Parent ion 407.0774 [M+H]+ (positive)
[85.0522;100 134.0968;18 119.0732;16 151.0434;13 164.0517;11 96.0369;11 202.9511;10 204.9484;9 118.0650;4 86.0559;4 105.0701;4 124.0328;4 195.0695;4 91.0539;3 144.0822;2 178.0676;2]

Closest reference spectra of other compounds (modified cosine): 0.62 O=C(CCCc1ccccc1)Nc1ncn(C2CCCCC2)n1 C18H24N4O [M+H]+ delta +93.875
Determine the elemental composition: C19H20BrFN2O2
Fragmentation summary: 134.0968 C9H12N+, 119.0732 C8H9N+, 85.0522 C4H7NO+
What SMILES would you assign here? CN1CCN(C(=O)COc2ccc(F)cc2Br)C(c2ccccc2)C1
Which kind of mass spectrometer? Bruker timsTOF Pro 2
Collision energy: 60 eV
CCS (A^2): 185.8
